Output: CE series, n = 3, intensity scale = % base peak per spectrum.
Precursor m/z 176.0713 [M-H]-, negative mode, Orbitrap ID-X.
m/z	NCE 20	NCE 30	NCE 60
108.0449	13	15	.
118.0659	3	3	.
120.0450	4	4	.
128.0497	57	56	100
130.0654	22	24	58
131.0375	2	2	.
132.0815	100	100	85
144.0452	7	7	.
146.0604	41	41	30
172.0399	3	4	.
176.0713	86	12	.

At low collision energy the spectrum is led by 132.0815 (C9H10N-); at high energy, 128.0497 (C9H6N-) takes over.
Neutral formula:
C10H11NO2
Name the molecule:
5,6,7,8-Tetrahydroquinoline-4-carboxylic acid
Enter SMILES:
O=C(O)c1ccnc2c1CCCC2
